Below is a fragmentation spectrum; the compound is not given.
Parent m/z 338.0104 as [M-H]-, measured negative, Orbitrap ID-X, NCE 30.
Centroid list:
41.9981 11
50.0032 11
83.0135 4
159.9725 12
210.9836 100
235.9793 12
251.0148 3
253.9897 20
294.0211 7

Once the [M-H]- adduct is accounted for, M = 338.0104 + 1.0073 = 339.0177 Da.
Neutral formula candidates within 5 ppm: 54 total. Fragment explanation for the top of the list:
C14H11Cl2N3O3 -0.2 ppm, 100%
C10H14NO8PS -0.3 ppm, 100%
C13H11ClN3O4P +0.3 ppm, 100%
C9H10FN3O8S +1.2 ppm, 100%
Equal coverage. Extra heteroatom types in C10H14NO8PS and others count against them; C14H11Cl2N3O3 stands (-0.2 ppm, RDBE 10).
Going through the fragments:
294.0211 C13H10Cl2N3O-, loss of carbon dioxide (CO2)
253.9897 C10H6Cl2N3O-, loss of C4H4O2
235.9793 C10H4Cl2N3-, loss of C4H6O3
210.9836 C9H5Cl2N2-, loss of C5H5NO3
83.0135 C4H3O2-, loss of C10H7Cl2N3O
50.0032 C3N-, loss of C11H10Cl2N2O3
41.9981 CNO-, loss of C13H10Cl2N2O2; cyanate
Structural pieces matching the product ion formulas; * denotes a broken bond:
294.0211 *CC(C*)NC(=O)c1cn(-c2ccc(Cl)c(Cl)c2)cn1
253.9897 *NC(=O)c1cn(-c2ccc(Cl)c(Cl)c2)cn1
210.9836 *c1cn(-c2ccc(Cl)c(Cl)c2)cn1
83.0135 *C1COC(=O)C1
Conclusion: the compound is O=C1CC(NC(=O)c2cn(-c3ccc(Cl)c(Cl)c3)cn2)CO1, formula C14H11Cl2N3O3.
